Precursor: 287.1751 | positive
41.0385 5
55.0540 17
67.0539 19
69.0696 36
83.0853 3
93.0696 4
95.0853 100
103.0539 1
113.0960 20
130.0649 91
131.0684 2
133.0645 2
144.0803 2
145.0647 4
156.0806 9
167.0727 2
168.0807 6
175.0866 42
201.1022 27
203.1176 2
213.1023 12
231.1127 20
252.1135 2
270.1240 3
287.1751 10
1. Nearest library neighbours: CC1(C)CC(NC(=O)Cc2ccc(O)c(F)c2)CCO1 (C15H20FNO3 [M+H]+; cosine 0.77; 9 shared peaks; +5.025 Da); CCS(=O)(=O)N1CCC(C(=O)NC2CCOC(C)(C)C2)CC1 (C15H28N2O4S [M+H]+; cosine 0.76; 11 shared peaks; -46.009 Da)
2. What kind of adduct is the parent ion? [M+H]+
3. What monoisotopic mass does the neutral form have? 286.1681
4. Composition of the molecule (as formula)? C17H22N2O2
5. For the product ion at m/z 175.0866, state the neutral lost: C7H12O
6. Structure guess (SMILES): c12ccccc1ccn2CC(=O)NC1CCOC(C)(C)C1
7. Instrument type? Orbitrap ID-X
8. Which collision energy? NCE 20/30/60 merged
